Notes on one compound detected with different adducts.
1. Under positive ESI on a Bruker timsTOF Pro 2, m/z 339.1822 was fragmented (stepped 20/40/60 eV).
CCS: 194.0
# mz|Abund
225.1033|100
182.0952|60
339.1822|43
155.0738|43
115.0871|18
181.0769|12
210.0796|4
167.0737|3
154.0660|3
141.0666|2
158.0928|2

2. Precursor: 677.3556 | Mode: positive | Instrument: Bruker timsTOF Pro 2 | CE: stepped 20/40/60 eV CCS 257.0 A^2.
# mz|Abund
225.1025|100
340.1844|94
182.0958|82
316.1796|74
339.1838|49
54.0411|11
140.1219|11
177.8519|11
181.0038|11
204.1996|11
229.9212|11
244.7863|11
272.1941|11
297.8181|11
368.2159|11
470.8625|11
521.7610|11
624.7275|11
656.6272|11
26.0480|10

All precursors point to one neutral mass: 338.1749 from 339.1822 as [M+H]+, 338.1742 from 677.3556 as [2M+H]+.
1. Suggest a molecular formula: C19H22N4O2
2. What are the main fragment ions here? from the [M+H]+ precursor, 225.1033 C14H13N2O+; 210.0796 C13H10N2O+; 181.0769 C12H9N2+; 155.0738 C11H9N+; 115.0871 C5H11N2O+
3. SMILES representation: CC(=O)NC1CN(C(=O)NC(C)c2ccc(-c3ccncc3)cc2)C1
